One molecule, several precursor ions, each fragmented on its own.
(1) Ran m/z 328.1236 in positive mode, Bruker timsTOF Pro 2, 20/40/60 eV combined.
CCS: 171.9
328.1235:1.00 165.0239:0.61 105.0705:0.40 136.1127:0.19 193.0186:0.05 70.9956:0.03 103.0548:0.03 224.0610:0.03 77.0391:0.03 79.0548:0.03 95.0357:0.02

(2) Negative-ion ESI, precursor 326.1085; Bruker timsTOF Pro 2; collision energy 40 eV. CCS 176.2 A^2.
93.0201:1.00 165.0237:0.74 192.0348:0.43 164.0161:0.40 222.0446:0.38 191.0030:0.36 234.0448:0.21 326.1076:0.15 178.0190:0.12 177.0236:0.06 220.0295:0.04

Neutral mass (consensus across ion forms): 327.1163 from 328.1236 as [M+H]+; 327.1158 from 326.1085 as [M-H]-
1. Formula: C16H17N5OS
2. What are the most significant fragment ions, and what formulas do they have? from the [M+H]+ precursor, 193.0186 C7H5N4OS+; 165.0239 C6H5N4S+; 136.1127 C9H14N+; 105.0705 C8H9+; 103.0548 C8H7+
3. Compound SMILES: c1(-c2nc(CC(=O)N(C)CCc3ccccc3)cs2)nnc[nH]1
